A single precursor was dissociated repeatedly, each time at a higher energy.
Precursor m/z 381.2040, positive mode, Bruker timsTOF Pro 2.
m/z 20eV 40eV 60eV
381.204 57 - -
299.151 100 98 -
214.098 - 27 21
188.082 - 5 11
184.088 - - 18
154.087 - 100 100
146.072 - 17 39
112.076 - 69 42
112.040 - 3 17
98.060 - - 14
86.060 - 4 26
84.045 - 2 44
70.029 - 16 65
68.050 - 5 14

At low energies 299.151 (C16H19N4O2+) dominates the spectrum; 154.087 (C8H12NO2+) does so at high energies.
ADDUCT: [M+H]+
FRAGMENTS: 299.151 C16H19N4O2+; 214.098 C12H12N3O+; 188.082 C10H10N3O+; 184.088 C11H10N3+; 154.087 C8H12NO2+; 146.072 C8H8N3+; 112.076 C6H10NO+; 112.040 C5H6NO2+
FORMULA: C20H24N6O2
SMILES: Cc1nccn1CCCC(=O)N1CCOCC1c1ncnn1-c1ccccc1
NAME: 4-(2-methyl-1H-imidazol-1-yl)-1-[3-(1-phenyl-1H-1,2,4-triazol-5-yl)morpholin-4-yl]butan-1-one
